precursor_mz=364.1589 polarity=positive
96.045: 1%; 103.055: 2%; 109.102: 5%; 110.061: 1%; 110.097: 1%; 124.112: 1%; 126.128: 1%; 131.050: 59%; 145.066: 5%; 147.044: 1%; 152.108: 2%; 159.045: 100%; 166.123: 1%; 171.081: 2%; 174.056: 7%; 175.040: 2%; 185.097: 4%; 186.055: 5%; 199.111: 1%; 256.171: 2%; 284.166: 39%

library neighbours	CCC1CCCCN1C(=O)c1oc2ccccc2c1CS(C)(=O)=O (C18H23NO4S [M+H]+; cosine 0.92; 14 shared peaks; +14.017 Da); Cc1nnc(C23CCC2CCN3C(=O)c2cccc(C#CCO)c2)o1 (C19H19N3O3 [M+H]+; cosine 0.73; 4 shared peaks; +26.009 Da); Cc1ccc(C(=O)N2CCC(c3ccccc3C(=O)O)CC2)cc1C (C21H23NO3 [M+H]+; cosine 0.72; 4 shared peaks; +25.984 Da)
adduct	[M+H]+
neutral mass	363.1504
formula	C19H25NO4S
fragments	284.166 C18H22NO2+; 186.055 C11H8NO2+; 174.056 C10H8NO2+; 159.045 C10H7O2+; 131.050 C9H7O+; 109.102 C8H13+
groups	amide; sulfone; benzene ring; furan
smiles	CC1CCCC(C)N(C(=O)c2oc3ccccc3c2CS(C)(=O)=O)C1
instrument	Bruker timsTOF Pro 2
collision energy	40 eV
ccs	182.8
